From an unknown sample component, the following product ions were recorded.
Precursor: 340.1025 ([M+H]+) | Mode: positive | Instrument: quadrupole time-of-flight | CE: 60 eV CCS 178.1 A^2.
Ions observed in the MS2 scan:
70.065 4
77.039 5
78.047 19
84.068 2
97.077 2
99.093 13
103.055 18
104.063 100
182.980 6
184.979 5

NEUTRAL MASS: 339.0946
PRECURSOR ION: C15H23BrN3O+
FRAGMENTS: 182.980 C8H8Br+; 104.063 C8H8+; 103.055 C8H7+; 99.093 C5H11N2+; 78.047 C6H6+
DIAGNOSTIC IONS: 77.039 = phenyl
FORMULA: C15H22BrN3O
RDBE: 6
GROUPS: amide, tertiary amine, benzene ring, piperazine, aryl bromide
SMILES: CC(c1ccc(Br)cc1)N1CCN(CCC(N)=O)CC1
